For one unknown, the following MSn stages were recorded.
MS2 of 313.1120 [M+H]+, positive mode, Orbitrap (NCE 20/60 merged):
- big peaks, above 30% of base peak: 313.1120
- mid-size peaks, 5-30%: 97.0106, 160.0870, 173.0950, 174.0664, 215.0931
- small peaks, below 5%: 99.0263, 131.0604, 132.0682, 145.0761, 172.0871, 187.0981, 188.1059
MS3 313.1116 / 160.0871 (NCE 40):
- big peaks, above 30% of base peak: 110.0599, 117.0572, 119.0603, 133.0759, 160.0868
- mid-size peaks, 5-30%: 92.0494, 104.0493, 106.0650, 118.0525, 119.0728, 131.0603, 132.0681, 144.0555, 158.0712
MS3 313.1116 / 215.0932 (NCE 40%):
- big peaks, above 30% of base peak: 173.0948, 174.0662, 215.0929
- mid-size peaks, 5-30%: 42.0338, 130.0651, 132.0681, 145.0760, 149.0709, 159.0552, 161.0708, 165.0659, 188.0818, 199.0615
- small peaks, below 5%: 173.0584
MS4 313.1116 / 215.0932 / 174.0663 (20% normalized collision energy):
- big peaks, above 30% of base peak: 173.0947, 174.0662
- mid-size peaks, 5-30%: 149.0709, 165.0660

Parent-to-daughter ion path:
C16H17N4OS+, minus C7H7NOS gives C9H10N3+
C16H17N4OS+, minus C5H6S gives C11H11N4O+, minus C2H3N gives C9H8N3O+
Q: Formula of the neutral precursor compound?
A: C16H16N4OS
Q: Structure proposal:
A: n1cc(-c2cc(CNC(=O)Cc3cccs3)ccn2)cn1C
